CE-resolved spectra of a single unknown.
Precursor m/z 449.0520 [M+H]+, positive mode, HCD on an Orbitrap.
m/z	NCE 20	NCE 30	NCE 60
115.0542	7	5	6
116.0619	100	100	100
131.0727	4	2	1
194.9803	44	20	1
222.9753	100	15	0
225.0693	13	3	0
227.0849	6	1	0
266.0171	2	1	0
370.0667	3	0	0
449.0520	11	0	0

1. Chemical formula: C20H21BrN2O3S
2. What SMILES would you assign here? CS(=O)(=O)N1CCN(C(=O)C2(c3cccc(Br)c3)CC2)Cc2ccccc21
